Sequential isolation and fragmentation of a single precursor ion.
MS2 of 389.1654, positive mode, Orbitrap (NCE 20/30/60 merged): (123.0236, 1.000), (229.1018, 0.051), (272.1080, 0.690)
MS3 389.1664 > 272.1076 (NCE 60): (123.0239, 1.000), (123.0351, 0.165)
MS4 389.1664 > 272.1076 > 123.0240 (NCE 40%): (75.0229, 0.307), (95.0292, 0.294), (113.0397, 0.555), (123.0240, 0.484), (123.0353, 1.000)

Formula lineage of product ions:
C24H22FN2O2+ -(C8H7N)-> C16H15FNO2+ -(C9H11NO)-> C7H4FO+
Which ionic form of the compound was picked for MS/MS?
[M+H]+
Write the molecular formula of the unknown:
C24H21FN2O2
Connectivity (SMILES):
COc1ccc(C(CNC(=O)c2ccccc2F)c2c[nH]c3ccccc23)cc1
Substance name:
2-fluoro-N-[2-(1H-indol-3-yl)-2-(4-methoxyphenyl)ethyl]benzamide
